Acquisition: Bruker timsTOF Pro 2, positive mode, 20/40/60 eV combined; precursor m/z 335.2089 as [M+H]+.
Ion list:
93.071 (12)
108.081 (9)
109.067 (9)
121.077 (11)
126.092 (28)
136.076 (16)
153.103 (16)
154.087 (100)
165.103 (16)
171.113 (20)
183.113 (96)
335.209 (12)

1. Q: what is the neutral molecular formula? C17H26N4O3
2. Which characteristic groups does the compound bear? alcohol; urea; pyrrolidine; pyrazole
3. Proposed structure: c1n[nH]cc1C1OCCCC1CNC(=O)N1CCC2CCC(O)C21
